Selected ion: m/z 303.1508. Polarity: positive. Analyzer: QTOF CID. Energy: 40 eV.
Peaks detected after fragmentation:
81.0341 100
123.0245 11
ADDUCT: [M+H]+
FORMULA: C17H19FN2O2
SMILES: c1(CNC2CCN(C(=O)c3ccccc3F)CC2)ccco1
